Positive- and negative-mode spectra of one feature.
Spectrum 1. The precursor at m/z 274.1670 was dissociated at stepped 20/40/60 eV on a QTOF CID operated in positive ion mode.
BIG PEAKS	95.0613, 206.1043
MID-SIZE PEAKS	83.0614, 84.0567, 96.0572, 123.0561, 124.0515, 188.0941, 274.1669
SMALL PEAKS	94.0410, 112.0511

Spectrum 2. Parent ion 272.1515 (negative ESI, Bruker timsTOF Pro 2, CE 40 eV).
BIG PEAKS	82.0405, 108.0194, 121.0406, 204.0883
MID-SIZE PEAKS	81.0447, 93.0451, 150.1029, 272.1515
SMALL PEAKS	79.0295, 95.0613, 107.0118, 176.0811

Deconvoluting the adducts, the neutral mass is 273.1597 from 274.1670 as [M+H]+, 273.1588 from 272.1515 as [M-H]-.
{"formula": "C14H19N5O", "fragments": "from the [M-H]- precursor, 204.0883 C9H10N5O-; 121.0406 C6H5N2O-; 108.0194 C4H2N3O-; 82.0405 C3H4N3-; 81.0447 C4H5N2-", "smiles": "Cc1cnn(CC(=O)Nc2ccnn2C2CCCC2)c1"}
